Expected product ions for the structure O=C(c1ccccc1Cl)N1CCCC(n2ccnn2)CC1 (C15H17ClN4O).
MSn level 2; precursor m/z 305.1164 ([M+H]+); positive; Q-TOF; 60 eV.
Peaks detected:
- short (below 5%): 74.0158 [C6H2+]
- medium (5-30%): 75.0236 [C6H3+]
- tall (above 30% of base peak): 111.0000 [C6H4Cl+],138.9964 [C7H4ClO+]
